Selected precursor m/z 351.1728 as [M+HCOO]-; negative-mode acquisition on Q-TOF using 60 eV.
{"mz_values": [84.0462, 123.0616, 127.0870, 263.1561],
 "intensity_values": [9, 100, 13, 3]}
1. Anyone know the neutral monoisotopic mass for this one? 306.1744
2. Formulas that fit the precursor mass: C17H23FN2O2 (+0.8 ppm), C7H21F3N8O2 (+2.1 ppm), C20H22N2O (+4.5 ppm), C17H26N2OS (-6.5 ppm), C12H26N4O3S (+6.6 ppm); 17 CHNOPSFCl formulas within 10 ppm
3. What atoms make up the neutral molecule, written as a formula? C17H23FN2O2
4. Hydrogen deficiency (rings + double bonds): 7
5. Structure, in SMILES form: CC(=O)N1CCC(C)(C(=O)NCCc2ccc(F)cc2C)C1
